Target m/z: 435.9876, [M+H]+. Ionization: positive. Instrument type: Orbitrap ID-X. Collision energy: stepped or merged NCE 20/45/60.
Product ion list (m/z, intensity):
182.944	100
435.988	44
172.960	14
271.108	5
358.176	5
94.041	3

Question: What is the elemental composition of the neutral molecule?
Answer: C18H15BrClN3OS
Question: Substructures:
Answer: amide, aniline nitrogen, benzene ring, piperazine, thiazole, aryl chloride, aryl bromide
Question: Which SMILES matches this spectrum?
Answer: s1c(N2CCN(C(=O)c3cccc(Br)c3)CC2)nc2ccc(Cl)cc12
